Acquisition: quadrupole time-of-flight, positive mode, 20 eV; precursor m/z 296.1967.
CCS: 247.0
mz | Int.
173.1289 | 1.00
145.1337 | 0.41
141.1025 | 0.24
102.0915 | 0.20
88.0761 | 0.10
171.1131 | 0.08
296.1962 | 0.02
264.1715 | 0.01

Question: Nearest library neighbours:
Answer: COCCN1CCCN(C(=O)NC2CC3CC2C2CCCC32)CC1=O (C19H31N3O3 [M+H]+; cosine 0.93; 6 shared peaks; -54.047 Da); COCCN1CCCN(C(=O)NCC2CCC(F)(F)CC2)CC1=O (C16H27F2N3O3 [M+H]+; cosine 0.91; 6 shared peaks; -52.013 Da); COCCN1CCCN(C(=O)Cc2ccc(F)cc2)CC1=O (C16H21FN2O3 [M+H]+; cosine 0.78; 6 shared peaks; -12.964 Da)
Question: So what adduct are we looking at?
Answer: [M+H]+
Question: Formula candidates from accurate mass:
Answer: C15H25N3O3 (-0.6 ppm), C12H26FN3O4 (-4.4 ppm), C14H30ClNO3 (-6.8 ppm); 14 CHNOPSFCl formulas within 10 ppm
Question: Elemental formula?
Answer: C15H25N3O3
Question: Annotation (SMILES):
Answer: C#CC(NC(=O)N1CCCN(CCOC)C(=O)C1)C(C)C
